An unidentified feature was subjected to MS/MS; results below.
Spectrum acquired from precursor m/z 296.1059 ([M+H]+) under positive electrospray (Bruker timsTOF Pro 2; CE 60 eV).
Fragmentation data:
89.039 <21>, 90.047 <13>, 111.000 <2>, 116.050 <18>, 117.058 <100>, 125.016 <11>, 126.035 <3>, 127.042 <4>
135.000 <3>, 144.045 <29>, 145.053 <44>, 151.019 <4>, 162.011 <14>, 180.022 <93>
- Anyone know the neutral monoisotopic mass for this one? 295.0975
- Which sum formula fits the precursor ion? C15H19ClNO3+
- Loss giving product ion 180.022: C6H12O2
- Neutral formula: C15H18ClNO3
- Best-matching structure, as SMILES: CC(C)OCC(O)COc1cnc2ccc(Cl)cc2c1
